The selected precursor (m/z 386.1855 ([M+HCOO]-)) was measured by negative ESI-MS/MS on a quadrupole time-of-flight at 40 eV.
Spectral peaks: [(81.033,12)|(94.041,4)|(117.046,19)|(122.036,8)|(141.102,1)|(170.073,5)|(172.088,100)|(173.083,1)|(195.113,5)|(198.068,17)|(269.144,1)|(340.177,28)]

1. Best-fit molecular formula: C18H23N5O2
2. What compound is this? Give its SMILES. CC1(C)NC(=O)CCC1NC(=O)CCc1nncn1-c1ccccc1
